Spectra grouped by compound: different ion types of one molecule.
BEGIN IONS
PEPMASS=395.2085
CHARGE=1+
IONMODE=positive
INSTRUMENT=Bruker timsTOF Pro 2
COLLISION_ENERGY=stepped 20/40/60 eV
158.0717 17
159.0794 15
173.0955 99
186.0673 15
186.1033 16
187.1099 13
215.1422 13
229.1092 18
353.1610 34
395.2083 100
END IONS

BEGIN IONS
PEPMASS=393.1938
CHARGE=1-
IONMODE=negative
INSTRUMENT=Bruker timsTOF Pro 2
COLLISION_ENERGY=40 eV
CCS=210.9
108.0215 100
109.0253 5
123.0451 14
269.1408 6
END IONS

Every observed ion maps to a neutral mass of 394.2012 from 395.2085 as [M+H]+; 394.2011 from 393.1938 as [M-H]-.
- Molecular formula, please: C22H26N4O3
- Interpreted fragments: from the [M-H]- precursor, 269.1408 C15H17N4O-; 123.0451 C7H7O2-
- SMILES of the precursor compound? C(COc1ccc(OC)cc1)NC(=O)c1cc(C2CC2)nc2c1cnn2C(C)C
- State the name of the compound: 6-cyclopropyl-N-[2-(4-methoxyphenoxy)ethyl]-1-(propan-2-yl)-1H-pyrazolo[3,4-b]pyridine-4-carboxamide
